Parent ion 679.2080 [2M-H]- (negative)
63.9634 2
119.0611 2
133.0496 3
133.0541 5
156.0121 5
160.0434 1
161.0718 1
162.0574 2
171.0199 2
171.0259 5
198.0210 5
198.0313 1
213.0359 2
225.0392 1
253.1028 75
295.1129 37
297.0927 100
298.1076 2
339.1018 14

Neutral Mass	340.1093
Formula	C15H20N2O5S
Fragments	339.1018 C15H19N2O5S-; 156.0121 C6H6NO2S-
Groups	carboxylic acid; amide; sulfonamide; benzene ring; pyrrolidine
Smiles	CC(=O)Nc1ccc(S(=O)(=O)N2CCCC2CCC(=O)O)cc1
Instrument	Bruker timsTOF Pro 2
Collision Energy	60 eV
Ccs	244.7
